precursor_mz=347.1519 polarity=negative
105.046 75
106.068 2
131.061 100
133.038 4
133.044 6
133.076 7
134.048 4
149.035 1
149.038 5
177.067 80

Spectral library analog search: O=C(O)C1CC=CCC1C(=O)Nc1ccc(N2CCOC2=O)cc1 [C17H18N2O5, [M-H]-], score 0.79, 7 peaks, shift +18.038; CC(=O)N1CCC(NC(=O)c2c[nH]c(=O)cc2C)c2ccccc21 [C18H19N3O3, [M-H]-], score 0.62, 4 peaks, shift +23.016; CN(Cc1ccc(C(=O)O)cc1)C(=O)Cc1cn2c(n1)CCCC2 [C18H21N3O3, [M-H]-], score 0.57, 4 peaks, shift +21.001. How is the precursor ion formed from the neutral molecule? [M-H]-. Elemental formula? C20H20N4O2. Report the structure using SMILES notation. Cc1cccc(-c2[nH]ncc2CNc2ccc(N3CCOC3=O)cc2)c1. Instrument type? Bruker timsTOF Pro 2. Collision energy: 40 eV. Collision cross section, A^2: 195.7.
